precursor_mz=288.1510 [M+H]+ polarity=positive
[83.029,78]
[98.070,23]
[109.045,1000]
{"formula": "C16H18FN3O", "fragments": "109.045 C7H6F+", "diagnostic_ions": "109.045 = fluorobenzyl", "groups": "amide, benzene ring, pyrazole, aryl fluoride", "smiles": "Cn1ccc(NC(=O)C2(c3ccccc3F)CCCC2)n1", "name": "1-(2-fluorophenyl)-N-(1-methyl-1H-pyrazol-3-yl)cyclopentane-1-carboxamide", "instrument": "Bruker timsTOF Pro 2", "collision_energy": "60 eV", "ccs": "166.3"}
